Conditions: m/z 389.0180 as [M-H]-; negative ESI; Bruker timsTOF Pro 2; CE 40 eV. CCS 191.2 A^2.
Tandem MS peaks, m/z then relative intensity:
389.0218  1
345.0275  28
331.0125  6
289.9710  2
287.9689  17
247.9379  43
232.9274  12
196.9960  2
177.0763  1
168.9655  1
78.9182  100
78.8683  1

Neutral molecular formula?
C14H19BrN2O4S
Assign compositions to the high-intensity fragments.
345.0275 C13H18BrN2O2S-, 247.9379 C7H7BrNO2S-, 78.9182 Br-
Can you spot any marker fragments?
78.9182 = bromide
Connectivity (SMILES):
Cc1ccc(Br)cc1S(=O)(=O)NC1CCN(CC(=O)O)CC1
